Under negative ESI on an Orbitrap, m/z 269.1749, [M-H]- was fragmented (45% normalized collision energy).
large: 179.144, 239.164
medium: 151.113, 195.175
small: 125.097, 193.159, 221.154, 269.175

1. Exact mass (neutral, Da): 270.1831
2. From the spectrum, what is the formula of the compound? C15H26O4
3. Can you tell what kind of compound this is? Lipids and lipid-like molecules > Prenol lipids > Monoterpenoids
4. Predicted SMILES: CC1CCC2C(C)(C)CC(C)(CO)C2(O)C1C(=O)O
